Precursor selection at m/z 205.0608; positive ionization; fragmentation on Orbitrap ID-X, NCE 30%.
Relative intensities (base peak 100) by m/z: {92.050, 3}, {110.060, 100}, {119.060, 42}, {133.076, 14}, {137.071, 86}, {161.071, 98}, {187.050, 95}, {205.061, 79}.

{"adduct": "[M+H]+", "neutral_losses": "H2O (water) to 187.050, CO2 (carbon dioxide) to 161.071", "formula": "C10H8N2O3", "smiles": "n1cc(C(=O)O)c(=O)n2ccc(C)cc12"}
